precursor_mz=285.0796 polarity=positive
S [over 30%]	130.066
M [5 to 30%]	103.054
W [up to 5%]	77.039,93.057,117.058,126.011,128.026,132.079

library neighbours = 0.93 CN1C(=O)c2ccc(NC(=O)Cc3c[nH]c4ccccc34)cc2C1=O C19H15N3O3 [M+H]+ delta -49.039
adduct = [M+H]+
formula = C16H13ClN2O
diagnostic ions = 130.066 = indolylmethyl (quinolinium), 77.039 = phenyl
class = Organoheterocyclic compounds > Indoles and derivatives
smiles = O=C(Cc1c[nH]c2ccccc12)Nc1ccc(Cl)cc1
name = N-(4-chlorophenyl)-2-(1H-indol-3-yl)acetamide
instrument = Bruker timsTOF Pro 2
collision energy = 40 eV
ccs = 168.3
